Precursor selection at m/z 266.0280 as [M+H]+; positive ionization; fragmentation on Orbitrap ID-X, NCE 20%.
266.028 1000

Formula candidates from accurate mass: C10H10F3NS2 (+0.2 ppm), C12H8FNO3S (-0.6 ppm), C5H11ClF2N3O3P (+4.8 ppm); 19 CHNOPSFCl formulas within 5 ppm
From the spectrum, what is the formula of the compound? C12H8FNO3S
